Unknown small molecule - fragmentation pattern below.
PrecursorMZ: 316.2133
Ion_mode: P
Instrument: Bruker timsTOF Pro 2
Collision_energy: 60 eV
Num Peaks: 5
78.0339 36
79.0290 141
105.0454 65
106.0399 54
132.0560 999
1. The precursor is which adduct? [M+H]+
2. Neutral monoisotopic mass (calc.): 315.2059
3. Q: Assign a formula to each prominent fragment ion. 132.0560 C7H6N3+; 78.0339 C5H4N+
4. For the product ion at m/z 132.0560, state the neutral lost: C10H20N2O
5. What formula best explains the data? C17H25N5O
6. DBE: 8
7. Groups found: tertiary amine, morpholine, imidazole
8. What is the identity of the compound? (cyclopropylmethyl)({[4-({imidazo[1,2-a]pyrazin-3-yl}methyl)morpholin-2-yl]methyl})methylamine
9. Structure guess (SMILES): CN(CC1CC1)CC1CN(Cc2cnc3cnccn23)CCO1
